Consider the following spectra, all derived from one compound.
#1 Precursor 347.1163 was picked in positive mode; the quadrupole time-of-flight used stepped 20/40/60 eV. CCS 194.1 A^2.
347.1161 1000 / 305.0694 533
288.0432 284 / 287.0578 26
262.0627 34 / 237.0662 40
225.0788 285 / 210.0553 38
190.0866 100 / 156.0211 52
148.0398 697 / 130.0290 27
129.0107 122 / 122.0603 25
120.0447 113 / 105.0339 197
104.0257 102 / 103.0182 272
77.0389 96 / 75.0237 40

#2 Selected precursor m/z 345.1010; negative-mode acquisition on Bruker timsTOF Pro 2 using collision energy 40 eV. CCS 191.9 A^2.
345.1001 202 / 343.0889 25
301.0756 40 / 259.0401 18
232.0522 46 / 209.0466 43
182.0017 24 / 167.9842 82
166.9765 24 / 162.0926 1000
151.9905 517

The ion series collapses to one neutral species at 346.1090 from 347.1163 as [M+H]+; 346.1083 from 345.1010 as [M-H]-.
1. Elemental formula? C18H19ClN2O3
2. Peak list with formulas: from the [M-H]- precursor, 301.0756 C16H14ClN2O2-, 232.0522 C13H11ClNO-, 167.9842 C7H3ClNO2-, 162.0926 C10H12NO-, 151.9905 C7H3ClNO-
3. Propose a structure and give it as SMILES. COc1ccc(Cl)c(NC(=O)c2ccc(C(=O)NC(C)C)cc2)c1
4. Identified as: N1-(2-chloro-5-methoxyphenyl)-N4-(propan-2-yl)benzene-1,4-dicarboxamide
